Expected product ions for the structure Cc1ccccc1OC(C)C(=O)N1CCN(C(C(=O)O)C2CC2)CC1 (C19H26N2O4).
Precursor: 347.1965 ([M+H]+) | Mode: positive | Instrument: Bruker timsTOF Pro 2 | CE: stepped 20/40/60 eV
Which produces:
84.0683 (23, C4H8N2+), 85.0764 (20, C4H9N2+), 91.0545 (195, C7H7+), 96.0812 (61, C6H10N+), 107.0860 (34, C8H11+), 112.0998 (38, C6H12N2+), 113.1074 (21, C6H13N2+), 128.0711 (31, C6H10NO2+), 135.0812 (222, C9H11O+), 139.1234 (108, C8H15N2+), 140.0949 (24, C7H12N2O+), 141.0788 (27, C7H11NO2+), 185.1291 (106, C9H17N2O2+), 195.1496 (22, C11H19N2O+), 211.1448 (121, C11H19N2O2+), 239.1409 (24, C12H19N2O3+), 240.1467 (20, C12H20N2O3+), 249.1607 (60, C14H21N2O2+), 301.1923 (110, C18H25N2O2+), 347.1971 (999, C19H27N2O4+)
CCS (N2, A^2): 179.6
